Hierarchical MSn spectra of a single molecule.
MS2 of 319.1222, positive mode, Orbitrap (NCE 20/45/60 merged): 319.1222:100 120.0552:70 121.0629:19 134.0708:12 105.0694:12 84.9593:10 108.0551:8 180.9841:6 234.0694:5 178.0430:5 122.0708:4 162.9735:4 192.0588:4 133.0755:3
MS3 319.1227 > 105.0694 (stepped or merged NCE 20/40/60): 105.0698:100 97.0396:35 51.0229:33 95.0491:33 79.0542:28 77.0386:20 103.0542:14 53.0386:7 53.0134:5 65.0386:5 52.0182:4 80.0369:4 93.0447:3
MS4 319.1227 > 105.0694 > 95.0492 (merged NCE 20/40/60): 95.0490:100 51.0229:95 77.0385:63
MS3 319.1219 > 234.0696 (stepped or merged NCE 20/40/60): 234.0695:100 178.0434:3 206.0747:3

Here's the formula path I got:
C15H19N4O2S+ -(C7H10N4O2S)-> C8H9+
- So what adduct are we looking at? [M+H]+
- MolecularFormula: C15H18N4O2S
- SMILES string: Cc1ccc(C)c(S(=O)(=O)N2CC(Nc3ncccn3)C2)c1
